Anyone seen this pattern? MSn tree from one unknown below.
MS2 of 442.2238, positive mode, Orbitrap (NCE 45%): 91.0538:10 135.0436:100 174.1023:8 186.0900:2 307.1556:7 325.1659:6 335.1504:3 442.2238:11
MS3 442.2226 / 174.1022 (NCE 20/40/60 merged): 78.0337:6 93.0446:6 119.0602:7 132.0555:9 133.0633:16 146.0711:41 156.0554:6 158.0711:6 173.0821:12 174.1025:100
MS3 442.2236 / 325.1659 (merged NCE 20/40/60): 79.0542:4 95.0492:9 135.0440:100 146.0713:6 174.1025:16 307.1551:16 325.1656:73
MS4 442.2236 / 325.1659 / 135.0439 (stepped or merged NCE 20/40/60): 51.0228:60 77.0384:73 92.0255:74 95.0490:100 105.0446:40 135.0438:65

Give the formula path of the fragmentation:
C26H28N5O2+, minus C16H16N2O2 gives C10H12N3+
C26H28N5O2+, minus C8H7N gives C18H21N4O2+, minus C10H14N4 gives C8H7O2+
Question: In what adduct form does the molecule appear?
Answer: [M+H]+
Question: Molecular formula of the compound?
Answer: C26H27N5O2
Question: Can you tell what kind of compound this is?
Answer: Organoheterocyclic compounds / Piperidines
Question: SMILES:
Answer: COc1ccccc1C(=O)N1CCCC2(C1)Nc1cccnc1N=C2NCc1ccccc1
